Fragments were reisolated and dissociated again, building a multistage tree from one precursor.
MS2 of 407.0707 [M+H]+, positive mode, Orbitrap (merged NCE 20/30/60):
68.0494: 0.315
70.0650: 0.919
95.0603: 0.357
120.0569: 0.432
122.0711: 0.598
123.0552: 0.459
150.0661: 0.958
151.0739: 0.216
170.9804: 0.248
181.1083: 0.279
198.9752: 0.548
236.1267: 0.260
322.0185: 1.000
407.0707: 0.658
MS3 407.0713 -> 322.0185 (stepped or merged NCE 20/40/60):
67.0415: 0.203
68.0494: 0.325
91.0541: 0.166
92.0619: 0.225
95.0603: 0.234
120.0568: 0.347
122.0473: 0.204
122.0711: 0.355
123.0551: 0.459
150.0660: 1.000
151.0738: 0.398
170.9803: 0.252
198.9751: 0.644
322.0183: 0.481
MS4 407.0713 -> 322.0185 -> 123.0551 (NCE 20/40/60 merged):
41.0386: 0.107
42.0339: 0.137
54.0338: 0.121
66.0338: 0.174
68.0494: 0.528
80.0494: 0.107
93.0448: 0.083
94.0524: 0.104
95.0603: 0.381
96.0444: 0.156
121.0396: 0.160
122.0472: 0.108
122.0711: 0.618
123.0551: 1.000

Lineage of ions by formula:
C17H20BrN4O3+ -(C4H7NO)-> C13H13BrN3O2+ -(C7H6BrNO)-> C6H7N2O+
Question: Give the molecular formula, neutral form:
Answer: C17H19BrN4O3
Question: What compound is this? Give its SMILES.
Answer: CC(Oc1ccc(Br)cc1)C(=O)Nc1cnn(CC(=O)NC2CC2)c1
